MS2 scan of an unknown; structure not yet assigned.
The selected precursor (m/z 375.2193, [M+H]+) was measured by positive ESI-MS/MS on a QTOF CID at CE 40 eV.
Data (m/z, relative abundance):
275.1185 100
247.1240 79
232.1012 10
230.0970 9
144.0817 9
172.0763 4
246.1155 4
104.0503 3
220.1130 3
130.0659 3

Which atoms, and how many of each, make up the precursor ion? C23H27N4O+
Base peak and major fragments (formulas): 275.1185 C18H15N2O+, 247.1240 C17H15N2+, 246.1155 C17H14N2+, 232.1012 C16H12N2+, 230.0970 C17H12N+
m/z 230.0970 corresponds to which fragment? C17H12N+
The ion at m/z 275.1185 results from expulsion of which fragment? C5H12N2
Provide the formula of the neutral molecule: C23H26N4O
What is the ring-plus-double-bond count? 13
What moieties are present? amide; secondary amine; benzene ring; pyrrolidine; pyrazole
Which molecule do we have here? 3-(2,4-dimethylphenyl)-N-methyl-1-phenyl-N-(pyrrolidin-3-yl)-1H-pyrazole-4-carboxamide
Report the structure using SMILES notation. Cc1ccc(-c2nn(-c3ccccc3)cc2C(=O)N(C)C2CCNC2)c(C)c1
